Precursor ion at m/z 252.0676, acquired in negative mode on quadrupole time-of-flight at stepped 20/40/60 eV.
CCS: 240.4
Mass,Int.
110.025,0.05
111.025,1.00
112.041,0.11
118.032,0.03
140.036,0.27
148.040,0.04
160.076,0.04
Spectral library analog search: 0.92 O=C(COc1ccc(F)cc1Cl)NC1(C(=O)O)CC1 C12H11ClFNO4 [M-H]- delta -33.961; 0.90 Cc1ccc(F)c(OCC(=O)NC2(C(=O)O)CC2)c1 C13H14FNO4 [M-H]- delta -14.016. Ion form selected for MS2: [M-H]-. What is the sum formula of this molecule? C12H12FNO4. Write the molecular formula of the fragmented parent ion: C12H11FNO4-. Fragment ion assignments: 160.076 C10H10NO-; 148.040 C8H6NO2-; 111.025 C6H4FO-; 110.025 C5H4NO2-. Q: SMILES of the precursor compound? O=C(COc1ccccc1F)NC1(C(=O)O)CC1.
